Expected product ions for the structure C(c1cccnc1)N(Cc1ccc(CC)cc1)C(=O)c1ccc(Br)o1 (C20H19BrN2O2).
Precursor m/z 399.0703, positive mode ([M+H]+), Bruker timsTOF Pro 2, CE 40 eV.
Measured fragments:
91.0549[14] C7H7+
92.0519[4] C6H6N+
93.0579[11] C6H7N+
94.0658[100] C6H8N+
107.0612[14] C6H7N2+
117.0706[5] C9H9+
119.0863[92] C9H11+
130.0658[8] C9H8N+
135.0560[8] C7H7N2O+
158.0609[5] C10H8NO+
172.9240[9] C5H2BrO2+
237.9866[7]
280.9832[4]
399.0702[5] C20H20BrN2O2+
Ion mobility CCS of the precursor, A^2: 188.7
